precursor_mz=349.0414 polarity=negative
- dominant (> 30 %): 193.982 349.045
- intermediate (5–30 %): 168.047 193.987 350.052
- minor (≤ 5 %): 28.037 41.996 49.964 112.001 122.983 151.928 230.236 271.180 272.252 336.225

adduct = [M-H]-
candidate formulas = C14H17ClF2N2S2 (-0.9 ppm), C16H15ClN2O3S (-1.5 ppm), C13H10N4O8 (-3.4 ppm); 132 CHNOPSFCl formulas within 10 ppm
formula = C16H15ClN2O3S
fragments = 193.982 C9H5ClNS-
name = 1-[2-(2-chlorophenyl)-1,3-thiazole-5-carbonyl]piperidine-4-carboxylic acid
smiles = O=C(O)C1CCN(C(=O)c2cnc(-c3ccccc3Cl)s2)CC1
instrument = Bruker timsTOF Pro 2
collision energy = stepped 20/40/60 eV
ccs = 200.4
